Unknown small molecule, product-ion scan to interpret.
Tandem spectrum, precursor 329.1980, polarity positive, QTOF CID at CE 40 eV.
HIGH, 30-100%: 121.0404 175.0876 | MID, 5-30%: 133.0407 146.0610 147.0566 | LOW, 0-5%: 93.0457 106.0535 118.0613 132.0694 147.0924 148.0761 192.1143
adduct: [M+H]+
formula: C18H24N4O2
smiles: O=C1CCC(NC(=O)c2ccc(NCC3CC3)nc2)C(C2CC2)N1
name: N-(2-cyclopropyl-6-oxopiperidin-3-yl)-6-[(cyclopropylmethyl)amino]pyridine-3-carboxamide
